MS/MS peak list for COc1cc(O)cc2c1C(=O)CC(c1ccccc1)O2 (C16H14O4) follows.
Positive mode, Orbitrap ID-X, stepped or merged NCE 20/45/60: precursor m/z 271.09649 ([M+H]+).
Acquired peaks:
m/z (Th)|Int.
55.01782|0.022
68.99704|0.052
103.05418|0.102
124.01549|0.082
131.04920|0.072
152.01050|0.045
167.03404|1.000
271.09711|0.448
